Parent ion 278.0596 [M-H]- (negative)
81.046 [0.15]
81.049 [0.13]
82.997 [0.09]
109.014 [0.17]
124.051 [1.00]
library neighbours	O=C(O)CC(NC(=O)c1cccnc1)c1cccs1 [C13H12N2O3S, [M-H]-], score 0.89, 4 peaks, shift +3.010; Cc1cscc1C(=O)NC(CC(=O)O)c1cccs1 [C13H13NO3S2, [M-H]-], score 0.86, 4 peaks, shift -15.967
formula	C12H13N3O3S
fragments	124.051 C5H6N3O-, 82.997 C4H3S-, 81.046 C4H5N2-
smiles	s1cccc1C(CC(=O)O)NC(=O)c1ccnn1C
name	3-[(1-methyl-1H-pyrazol-5-yl)formamido]-3-(thiophen-2-yl)propanoic acid
instrument	Bruker timsTOF Pro 2
collision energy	40 eV
ccs	164.1
